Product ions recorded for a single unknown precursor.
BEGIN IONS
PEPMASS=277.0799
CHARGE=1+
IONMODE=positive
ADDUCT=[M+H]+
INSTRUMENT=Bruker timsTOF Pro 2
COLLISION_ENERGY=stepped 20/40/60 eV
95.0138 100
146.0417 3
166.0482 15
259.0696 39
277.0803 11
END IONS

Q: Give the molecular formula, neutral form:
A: C11H11F3N2O3
Q: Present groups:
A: amide; lactam; furan; trifluoromethyl
Q: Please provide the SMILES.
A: O=C(NC1CCN(CC(F)(F)F)C1=O)c1ccoc1
